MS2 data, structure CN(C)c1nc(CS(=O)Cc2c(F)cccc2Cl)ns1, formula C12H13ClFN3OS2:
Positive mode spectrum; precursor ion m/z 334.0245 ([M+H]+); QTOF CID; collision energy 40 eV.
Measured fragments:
71.0605 = 86; 143.0066 = 69 C7H5ClF+; 143.0518 = 999
